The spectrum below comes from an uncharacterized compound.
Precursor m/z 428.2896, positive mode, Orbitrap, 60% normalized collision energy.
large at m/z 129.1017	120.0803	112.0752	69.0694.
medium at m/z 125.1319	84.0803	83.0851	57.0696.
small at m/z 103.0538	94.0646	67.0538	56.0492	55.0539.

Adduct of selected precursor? [M+H]+
What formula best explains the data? C25H37N3O3
Putative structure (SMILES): CC(C)C1CCC(C(=O)NC(Cc2ccccc2)C(=O)N2CCC(C(N)=O)CC2)CC1
